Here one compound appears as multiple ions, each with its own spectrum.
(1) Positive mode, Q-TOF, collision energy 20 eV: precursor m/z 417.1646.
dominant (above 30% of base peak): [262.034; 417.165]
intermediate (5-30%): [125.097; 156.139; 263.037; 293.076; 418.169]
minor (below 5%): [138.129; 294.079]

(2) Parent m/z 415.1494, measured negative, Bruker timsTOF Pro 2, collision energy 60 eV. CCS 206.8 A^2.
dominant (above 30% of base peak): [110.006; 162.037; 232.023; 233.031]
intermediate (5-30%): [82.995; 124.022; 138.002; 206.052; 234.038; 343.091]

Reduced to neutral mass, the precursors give 416.1573 from 417.1646 as [M+H]+; 416.1567 from 415.1494 as [M-H]-.
- Which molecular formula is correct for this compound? C22H25FN2O3S
- Give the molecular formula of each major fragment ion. from the [M+H]+ precursor, 293.076 C14H14FN2O2S+, 262.034 C13H9FNO2S+, 156.139 C9H18NO+, 125.097 C8H13O+
- SMILES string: c1(F)cccc(C(=O)Nc2cc(C)c(C(=O)N(C)C3C4CCOC4C3(C)C)s2)c1
